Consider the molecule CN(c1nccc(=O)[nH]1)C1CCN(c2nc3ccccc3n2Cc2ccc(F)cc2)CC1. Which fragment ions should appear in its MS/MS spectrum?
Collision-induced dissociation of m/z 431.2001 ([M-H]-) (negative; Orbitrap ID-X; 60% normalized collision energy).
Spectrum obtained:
240.0936   0.06 / 178.0980   0.05 / 144.0561   0.05 / 131.0484   0.80 / 124.0511   1.00 / 68.0137   0.13 / 55.0297   0.21
